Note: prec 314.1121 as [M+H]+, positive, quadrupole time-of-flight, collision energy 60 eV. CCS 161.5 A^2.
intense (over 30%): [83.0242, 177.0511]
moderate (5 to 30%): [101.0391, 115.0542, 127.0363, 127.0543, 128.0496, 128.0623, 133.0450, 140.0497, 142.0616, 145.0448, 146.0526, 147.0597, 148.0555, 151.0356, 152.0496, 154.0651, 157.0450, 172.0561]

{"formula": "C14H14F3N3O2", "groups": "alcohol; aniline nitrogen; benzene ring; pyrrolidine; trifluoromethyl", "smiles": "c1ccc(C(F)(F)F)c(C2CC(O)CN2c2nnc(C)o2)c1", "name": "1-(5-methyl-1,3,4-oxadiazol-2-yl)-5-[2-(trifluoromethyl)phenyl]pyrrolidin-3-ol"}
